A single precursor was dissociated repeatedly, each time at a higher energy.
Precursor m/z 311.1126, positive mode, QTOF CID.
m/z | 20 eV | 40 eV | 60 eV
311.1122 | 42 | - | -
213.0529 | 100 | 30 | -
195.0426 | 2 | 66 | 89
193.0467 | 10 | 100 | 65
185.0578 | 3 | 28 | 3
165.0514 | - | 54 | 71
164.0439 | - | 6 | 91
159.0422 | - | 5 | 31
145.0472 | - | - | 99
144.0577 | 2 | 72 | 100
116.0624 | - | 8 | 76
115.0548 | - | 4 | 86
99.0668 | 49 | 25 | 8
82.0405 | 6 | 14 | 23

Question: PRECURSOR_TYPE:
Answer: [M+H]+
Question: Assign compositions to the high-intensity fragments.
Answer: 213.0529 C11H8F3O+; 195.0426 C11H6F3+; 193.0467 C11H7F2O+; 185.0578 C10H8F3+; 165.0514 C10H7F2+; 159.0422 C8H6F3+; 115.0548 C9H7+; 99.0668 C3H7N4+
Question: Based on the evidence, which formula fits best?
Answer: C14H13F3N4O
Question: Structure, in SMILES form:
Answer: O=C(NCc1nnc[nH]1)C1CC1c1cccc(C(F)(F)F)c1
